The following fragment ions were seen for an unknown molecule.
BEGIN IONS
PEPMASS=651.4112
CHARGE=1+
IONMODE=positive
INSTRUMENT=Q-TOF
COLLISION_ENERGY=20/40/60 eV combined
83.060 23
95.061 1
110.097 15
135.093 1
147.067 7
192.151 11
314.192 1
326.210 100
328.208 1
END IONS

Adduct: [2M+H]+
Formula: C17H23N7
Smiles: CN(CC1CCCN(C)C1c1cncn1C)c1cnc(C#N)cn1
